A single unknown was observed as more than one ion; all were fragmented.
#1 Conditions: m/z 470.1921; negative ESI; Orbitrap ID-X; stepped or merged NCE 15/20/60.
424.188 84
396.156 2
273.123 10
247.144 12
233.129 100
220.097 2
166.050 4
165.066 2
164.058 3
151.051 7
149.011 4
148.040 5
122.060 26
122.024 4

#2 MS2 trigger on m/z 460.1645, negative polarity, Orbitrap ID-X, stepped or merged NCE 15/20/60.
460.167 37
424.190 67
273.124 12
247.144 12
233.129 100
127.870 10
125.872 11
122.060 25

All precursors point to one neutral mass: 425.1939 from 470.1921 as [M+HCOO]-, 425.1951 from 460.1645 as [M+Cl]-.
1. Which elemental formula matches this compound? C23H27N3O5
2. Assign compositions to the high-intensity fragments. from the [M+HCOO]- precursor, 424.188 C23H26N3O5-; 273.123 C15H17N2O3-; 247.144 C14H19N2O2-; 233.129 C13H17N2O2-; 122.060 C7H8NO-
3. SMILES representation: O=C(Cn1c2c(c(=O)n(C3CCCCC3)c1=O)CCC2)Nc1ccc2c(c1)OCCO2
